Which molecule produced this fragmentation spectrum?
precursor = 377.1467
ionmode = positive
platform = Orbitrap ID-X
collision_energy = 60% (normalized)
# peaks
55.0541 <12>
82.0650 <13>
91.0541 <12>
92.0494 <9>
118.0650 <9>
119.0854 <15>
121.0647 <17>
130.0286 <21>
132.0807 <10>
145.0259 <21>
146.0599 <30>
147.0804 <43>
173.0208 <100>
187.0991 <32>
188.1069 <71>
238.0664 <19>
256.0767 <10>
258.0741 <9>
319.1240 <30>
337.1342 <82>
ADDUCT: [M+H]+
FORMULA: C20H19F3N2O2
SMILES: Cc1cc(NC(=O)c2ccccc2C(F)(F)F)ccc1N1CCCCC1=O
NAME: N-[3-methyl-4-(2-oxopiperidin-1-yl)phenyl]-2-(trifluoromethyl)benzamide
